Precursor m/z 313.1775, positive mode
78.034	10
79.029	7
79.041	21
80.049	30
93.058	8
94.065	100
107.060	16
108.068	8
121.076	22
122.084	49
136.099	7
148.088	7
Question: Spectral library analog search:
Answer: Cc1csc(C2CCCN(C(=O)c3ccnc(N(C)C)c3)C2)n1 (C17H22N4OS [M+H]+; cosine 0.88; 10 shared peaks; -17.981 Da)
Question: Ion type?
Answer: [M+H]+
Question: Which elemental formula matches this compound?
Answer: C16H20N6O
Question: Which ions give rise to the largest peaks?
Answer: 122.084 C7H10N2+; 121.076 C7H9N2+; 108.068 C6H8N2+; 107.060 C6H7N2+; 80.049 C5H6N+; 79.041 C5H5N+; 79.029 C4H3N2+; 78.034 C5H4N+
Question: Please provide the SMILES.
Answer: CN(C)c1cc(C(=O)N2CCN(c3cnccn3)CC2)ccn1
Question: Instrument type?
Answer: Bruker timsTOF Pro 2
Question: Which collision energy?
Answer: 60 eV
Question: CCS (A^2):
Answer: 182.1
